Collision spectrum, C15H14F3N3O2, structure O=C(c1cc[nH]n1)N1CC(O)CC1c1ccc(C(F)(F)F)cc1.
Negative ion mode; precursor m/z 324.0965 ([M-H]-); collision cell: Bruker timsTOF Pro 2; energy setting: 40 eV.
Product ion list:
```
67.0306	26% [C3H3N2-]
84.0095	61% [C3H2NO2-]
94.0176	16% [C4H2N2O-]
110.0371	12%
111.0198	28%
122.0354	20% [C5H4N3O-]
124.0512	93% [C5H6N3O-]
145.0270	33% [C7H4F3-]
152.0464	100% [C6H6N3O2-]
181.0473	14% [C10H7F2O-]
210.0542	29% [C11H7F3N-]
212.0698	22% [C11H9F3N-]
236.0683	15%
238.0484	14% [C12H7F3NO-]
239.0448	11%
264.0396	65% [C12H5F3N3O-]
265.0479	24%
278.0554	86% [C13H7F3N3O-]
288.0764	39% [C15H9F3N3-]
306.0859	19% [C15H11F3N3O-]
```
CCS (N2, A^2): 173.0
